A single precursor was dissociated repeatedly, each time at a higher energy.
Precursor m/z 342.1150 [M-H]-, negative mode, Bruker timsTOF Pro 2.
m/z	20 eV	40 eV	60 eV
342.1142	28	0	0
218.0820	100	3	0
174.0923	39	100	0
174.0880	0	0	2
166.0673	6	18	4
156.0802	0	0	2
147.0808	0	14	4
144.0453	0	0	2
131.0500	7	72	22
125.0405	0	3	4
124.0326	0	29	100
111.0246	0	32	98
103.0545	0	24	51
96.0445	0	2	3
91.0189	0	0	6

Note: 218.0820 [C12H12NO3-] is the top peak at low CE, replaced by 124.0326 [C7H5FO-] once the energy is high.
fragments	218.0820 C12H12NO3-; 174.0923 C11H12NO-; 166.0673 C9H9FNO-; 131.0500 C9H7O-; 124.0326 C7H5FO-; 111.0246 C6H4FO-; 103.0545 C8H7-
formula	C19H18FNO4
smiles	c1ccc2c(c1F)CN(C(=O)CCc1ccccc1C(=O)O)CCO2
